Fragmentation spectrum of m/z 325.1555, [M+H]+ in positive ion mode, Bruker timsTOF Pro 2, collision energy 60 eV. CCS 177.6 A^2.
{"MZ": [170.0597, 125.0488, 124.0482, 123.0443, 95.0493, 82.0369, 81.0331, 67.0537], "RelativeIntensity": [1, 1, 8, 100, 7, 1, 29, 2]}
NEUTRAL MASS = 324.1474
PRECURSOR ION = C19H21N2O3+
FRAGMENTS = 123.0443 C7H7O2+; 95.0493 C6H7O+; 81.0331 C5H5O+
FORMULA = C19H20N2O3
RDBE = 11
GROUPS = amide, benzene ring, piperidine, furan
SMILES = Cc1cc(C(=O)N2CCC(c3nc4ccccc4o3)CC2)c(C)o1
